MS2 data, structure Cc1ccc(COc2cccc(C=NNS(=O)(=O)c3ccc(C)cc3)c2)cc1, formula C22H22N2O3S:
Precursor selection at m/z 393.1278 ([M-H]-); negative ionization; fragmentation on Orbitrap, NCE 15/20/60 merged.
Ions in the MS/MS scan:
large, 30-100%: 155.0164
medium, 5-30%: 63.9619 [O2S-],91.0547 [C7H7-]
